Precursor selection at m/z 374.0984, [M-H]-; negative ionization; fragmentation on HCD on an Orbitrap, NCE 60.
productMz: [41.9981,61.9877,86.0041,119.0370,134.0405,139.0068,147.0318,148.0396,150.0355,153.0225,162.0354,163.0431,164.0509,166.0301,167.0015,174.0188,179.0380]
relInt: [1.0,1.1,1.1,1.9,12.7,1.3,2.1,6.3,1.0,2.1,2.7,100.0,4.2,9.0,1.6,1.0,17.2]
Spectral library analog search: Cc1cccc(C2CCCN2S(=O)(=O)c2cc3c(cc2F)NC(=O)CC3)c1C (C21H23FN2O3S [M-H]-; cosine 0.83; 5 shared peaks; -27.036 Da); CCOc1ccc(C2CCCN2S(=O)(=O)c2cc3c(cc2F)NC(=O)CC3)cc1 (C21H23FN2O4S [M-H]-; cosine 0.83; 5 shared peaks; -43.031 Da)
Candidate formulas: C18H18FN3O3S (+1.0 ppm), C19H11F2N7 (+3.4 ppm), C11H21ClF2N5O3P (+4.8 ppm); 56 CHNOPSFCl formulas within 5 ppm
State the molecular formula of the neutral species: C18H18FN3O3S
Annotate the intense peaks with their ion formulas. 134.0405 C8H5FN-
How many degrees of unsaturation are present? 11
Substructures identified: lactam, sulfonamide, benzene ring, pyridine, pyrrolidine, aryl fluoride
SMILES: O=C1CCc2cc(S(=O)(=O)N3CCCC3c3cccnc3)c(F)cc2N1
